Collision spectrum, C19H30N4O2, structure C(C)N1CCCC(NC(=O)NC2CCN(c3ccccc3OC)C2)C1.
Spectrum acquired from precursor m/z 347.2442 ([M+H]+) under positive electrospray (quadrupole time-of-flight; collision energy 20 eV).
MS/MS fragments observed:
155.119|100.0(C8H15N2O+) 347.245|98.3(C19H31N4O2+) 219.114|94.7(C12H15N2O2+) 193.134|39.3(C11H17N2O+) 129.140|18.0(C7H17N2+) 112.113|6.1(C7H14N+)
CCS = 189.5
